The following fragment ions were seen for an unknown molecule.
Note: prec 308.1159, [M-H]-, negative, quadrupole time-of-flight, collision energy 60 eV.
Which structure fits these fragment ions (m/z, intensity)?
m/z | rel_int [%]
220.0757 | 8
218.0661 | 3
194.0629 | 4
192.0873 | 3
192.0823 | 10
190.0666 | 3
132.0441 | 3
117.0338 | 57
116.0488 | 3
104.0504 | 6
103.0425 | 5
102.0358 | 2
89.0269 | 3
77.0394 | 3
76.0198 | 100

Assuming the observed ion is [M-H]-, M is 308.1159 + 1.0073 = 309.1232 Da.
Candidate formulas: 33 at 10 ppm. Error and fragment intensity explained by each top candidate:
C16H15N5O2 +1.9 ppm, 97%
C11H15F4N5O +6.2 ppm, 97%
C11H13F2N9 -9.8 ppm, 95%
Fragment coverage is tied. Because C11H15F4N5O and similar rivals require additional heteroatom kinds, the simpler C16H15N5O2 is chosen (+1.9 ppm; RDBE 12).
Formulas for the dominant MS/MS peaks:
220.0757 C15H10NO-, loss of CH4N4O
194.0629 C13H8NO-, loss of C3H6N4O
192.0823 C14H10N-, loss of C2H4N4O2
190.0666 C14H8N-, loss of C2H6N4O2
117.0338 C8H5O-, loss of C8H9N5O
104.0504 C7H6N-, loss of C9H8N4O2
103.0425 C7H5N-, loss of C9H9N4O2
Cleaved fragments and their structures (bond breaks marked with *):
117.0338 *C(=O)C(*)c1ccccc1
Compound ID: 2-methoxy-2-phenyl-N-[4-(1H-1,2,3,4-tetrazol-5-yl)phenyl]acetamide; molecular formula C16H15N5O2; SMILES COC(C(=O)Nc1ccc(-c2nnn[nH]2)cc1)c1ccccc1
